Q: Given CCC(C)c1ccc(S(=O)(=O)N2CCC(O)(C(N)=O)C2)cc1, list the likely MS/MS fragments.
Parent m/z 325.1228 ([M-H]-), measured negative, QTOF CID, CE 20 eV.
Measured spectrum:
m/z	intensità
197.0643	0.749
212.0760	0.041
226.0909	0.266
254.0859	0.037
280.1017	0.527
297.0917	0.132
307.1111	0.043
325.1232	1.000
CCS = 177.0
